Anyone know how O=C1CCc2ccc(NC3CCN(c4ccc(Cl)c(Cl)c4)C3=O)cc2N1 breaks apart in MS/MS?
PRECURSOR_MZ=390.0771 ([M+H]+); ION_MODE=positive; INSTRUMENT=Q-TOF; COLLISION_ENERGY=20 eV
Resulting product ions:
189.1026  100 C11H13N2O+
390.0773  68 C19H18Cl2N3O2+
162.0791  25
173.9875  21 C7H6Cl2N+
163.0862  13 C9H11N2O+
229.0978  8 C13H13N2O2+
372.0675  3 C19H16Cl2N3O+
348.0669  3 C17H16Cl2N3O+
161.0714  3 C9H9N2O+
227.9984  2 C10H8Cl2NO+
